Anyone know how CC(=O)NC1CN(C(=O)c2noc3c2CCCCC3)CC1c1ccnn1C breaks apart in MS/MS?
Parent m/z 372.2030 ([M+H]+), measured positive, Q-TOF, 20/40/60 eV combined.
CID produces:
95.0611|4;
106.0657|3;
109.0766|13;
118.0551|4;
121.0767|7;
133.0765|31;
136.0777|4;
138.0973|3;
148.0851|5;
150.1028|16;
164.0713|23;
176.0821|7;
222.1241|3;
313.1667|21;
330.1931|13;
372.2048|100
CCS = 198.5
